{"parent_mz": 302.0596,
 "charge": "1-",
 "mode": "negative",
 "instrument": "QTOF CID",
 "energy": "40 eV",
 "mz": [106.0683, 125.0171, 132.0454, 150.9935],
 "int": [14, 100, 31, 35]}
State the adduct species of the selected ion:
[M-H]-
Neutral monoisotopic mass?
303.0662
State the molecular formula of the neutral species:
C16H14ClNO3
2D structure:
Cc1ccc(C(=O)O)cc1NC(=O)Cc1cccc(Cl)c1
